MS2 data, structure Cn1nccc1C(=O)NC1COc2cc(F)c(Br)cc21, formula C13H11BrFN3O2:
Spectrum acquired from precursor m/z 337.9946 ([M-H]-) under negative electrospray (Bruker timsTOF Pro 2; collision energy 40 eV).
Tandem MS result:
masses: [292.974, 255.942, 228.931, 213.931, 212.936, 188.936, 123.057, 78.919]
heights: [7, 5, 5, 100, 70, 86, 13, 44]
Collision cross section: 165.8
